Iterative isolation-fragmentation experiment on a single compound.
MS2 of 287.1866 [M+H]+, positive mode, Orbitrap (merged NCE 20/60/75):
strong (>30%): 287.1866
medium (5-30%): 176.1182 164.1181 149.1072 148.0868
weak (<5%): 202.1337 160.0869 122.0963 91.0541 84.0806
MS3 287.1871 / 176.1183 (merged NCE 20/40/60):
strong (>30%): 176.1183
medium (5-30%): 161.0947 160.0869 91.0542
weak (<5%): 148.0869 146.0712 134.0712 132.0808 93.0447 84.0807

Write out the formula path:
C16H23N4O+, minus C6H9NO gives C10H14N3+
formula: C16H22N4O
smiles: O=C1CC2(CCN(c3ncnc4c3CCCCC4)C2)CN1
